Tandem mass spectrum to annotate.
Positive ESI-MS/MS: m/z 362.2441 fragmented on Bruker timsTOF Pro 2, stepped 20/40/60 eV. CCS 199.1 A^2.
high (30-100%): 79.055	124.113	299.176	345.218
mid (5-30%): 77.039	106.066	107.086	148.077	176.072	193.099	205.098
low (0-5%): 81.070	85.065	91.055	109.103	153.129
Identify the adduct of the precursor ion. [M+NH4]+
Monoisotopic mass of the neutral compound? 344.2100
Formula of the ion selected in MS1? C20H32N3O3+
MS2 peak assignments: 345.218 C20H29N2O3+, 299.176 C18H23N2O2+, 124.113 C8H14N+, 107.086 C8H11+, 79.055 C6H7+
Determine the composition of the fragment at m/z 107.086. C8H11+
Anything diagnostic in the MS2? 77.039 = phenyl
Which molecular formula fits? C20H28N2O3
What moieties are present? amide, benzene ring
SMILES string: CCOC1CC(NC(=O)Cc2ccc(NC(C)=O)cc2)C12CCCC2
